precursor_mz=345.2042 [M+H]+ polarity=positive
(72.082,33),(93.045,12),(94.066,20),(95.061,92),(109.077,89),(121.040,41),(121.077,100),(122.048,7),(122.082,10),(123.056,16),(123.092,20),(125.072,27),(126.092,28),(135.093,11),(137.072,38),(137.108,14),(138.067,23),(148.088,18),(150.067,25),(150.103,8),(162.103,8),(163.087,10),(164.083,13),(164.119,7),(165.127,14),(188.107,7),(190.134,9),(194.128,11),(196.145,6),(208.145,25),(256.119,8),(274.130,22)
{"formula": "C17H24N6O2", "precursor_ion": "C17H25N6O2+", "fragments": "121.077 C7H9N2+; 109.077 C6H9N2+; 95.061 C5H7N2+", "groups": "amide, tertiary amine, morpholine, pyrazole", "name": "N-{[(2S,3S)-4-ethyl-3-(1-methyl-1H-pyrazol-4-yl)morpholin-2-yl]methyl}-3-methylpyridazine-4-carboxamide", "smiles": "CCN1CCOC(CNC(=O)c2ccnnc2C)C1c1cnn(C)c1", "instrument": "Bruker timsTOF Pro 2", "collision_energy": "40 eV", "ccs": "188.1"}
